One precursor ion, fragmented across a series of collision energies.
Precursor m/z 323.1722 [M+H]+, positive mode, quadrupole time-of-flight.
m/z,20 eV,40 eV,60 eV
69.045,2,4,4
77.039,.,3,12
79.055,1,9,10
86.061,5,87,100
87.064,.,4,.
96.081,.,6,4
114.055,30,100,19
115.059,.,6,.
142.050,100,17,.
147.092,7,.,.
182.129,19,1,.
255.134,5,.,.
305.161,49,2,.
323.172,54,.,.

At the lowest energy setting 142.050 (C6H8NO3+) is the base peak; at the highest, 86.061 (C4H8NO+) is.
Formula	C15H22N4O4
Smiles	O=C(CN1CCOCC1=O)NC1CC(Cn2cccn2)CC1O
